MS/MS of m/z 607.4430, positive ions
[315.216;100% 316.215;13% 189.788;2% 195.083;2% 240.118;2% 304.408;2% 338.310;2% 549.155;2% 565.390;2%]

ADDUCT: [2M+Na]+
FORMULA: C16H28N4O
INSTRUMENT: Bruker timsTOF Pro 2
COLLISION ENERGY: 40 eV
CCS: 247.8
